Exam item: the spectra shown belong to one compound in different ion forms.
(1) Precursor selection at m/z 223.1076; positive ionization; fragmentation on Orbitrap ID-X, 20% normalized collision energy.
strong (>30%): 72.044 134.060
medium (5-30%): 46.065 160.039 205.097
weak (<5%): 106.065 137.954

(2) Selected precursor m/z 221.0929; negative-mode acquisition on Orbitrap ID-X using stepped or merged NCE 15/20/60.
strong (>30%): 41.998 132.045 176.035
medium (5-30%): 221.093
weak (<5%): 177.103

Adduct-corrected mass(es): 222.1003 from 223.1076 as [M+H]+, 222.1002 from 221.0929 as [M-H]-.
FORMULA: C11H14N2O3
FRAGMENTS: from the [M+H]+ precursor, 205.097 C11H13N2O2+; 160.039 C9H6NO2+; 134.060 C8H8NO+; 72.044 C3H6NO+; 46.065 C2H8N+
SMILES: Cc1ccc(NC(=O)N(C)C)c(C(=O)O)c1
